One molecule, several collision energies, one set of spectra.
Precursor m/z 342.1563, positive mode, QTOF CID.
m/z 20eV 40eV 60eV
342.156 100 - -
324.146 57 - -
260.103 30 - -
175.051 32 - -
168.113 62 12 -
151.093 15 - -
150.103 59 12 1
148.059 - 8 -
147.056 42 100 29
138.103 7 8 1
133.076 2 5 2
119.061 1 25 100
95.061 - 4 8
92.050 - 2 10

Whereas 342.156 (C17H20N5O3+) is the most intense fragment under gentle conditions, 119.061 (C7H7N2+) prevails under harsh ones.
Q: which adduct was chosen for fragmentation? [M+H]+. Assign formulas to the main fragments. 324.146 C17H18N5O2+; 260.103 C13H14N3O3+; 175.051 C9H7N2O2+; 168.113 C8H14N3O+; 150.103 C8H12N3+; 147.056 C8H7N2O+; 119.061 C7H7N2+; 92.050 C6H6N+. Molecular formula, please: C17H19N5O3. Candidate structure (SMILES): Cn1nccc1C1OCCC1NC(=O)Cn1c(=O)[nH]c2ccccc21.
